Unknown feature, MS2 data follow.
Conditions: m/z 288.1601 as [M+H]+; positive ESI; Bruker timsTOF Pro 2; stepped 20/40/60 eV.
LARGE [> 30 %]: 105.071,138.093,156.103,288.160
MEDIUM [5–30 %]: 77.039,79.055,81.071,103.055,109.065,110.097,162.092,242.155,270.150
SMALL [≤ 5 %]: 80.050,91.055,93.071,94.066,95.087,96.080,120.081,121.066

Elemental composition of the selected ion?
C17H22NO3+
Key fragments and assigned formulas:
270.150 C17H20NO2+, 156.103 C8H14NO2+, 138.093 C8H12NO+, 110.097 C7H12N+, 109.065 C7H9O+, 105.071 C8H9+, 79.055 C6H7+, 77.039 C6H5+
Deduce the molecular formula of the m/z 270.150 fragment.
C17H20NO2+
MolecularFormula:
C17H21NO3
Which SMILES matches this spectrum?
Cc1ccccc1CC(=O)N1CCC2(CC1)CC2C(=O)O
